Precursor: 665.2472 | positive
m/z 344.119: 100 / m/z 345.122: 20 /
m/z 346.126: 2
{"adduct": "[2M+Na]+", "formula": "C16H17F2N3O2", "precursor_ion": "C32H34F4N6NaO4+", "instrument": "Bruker timsTOF Pro 2", "collision_energy": "20 eV", "ccs": "234.6"}
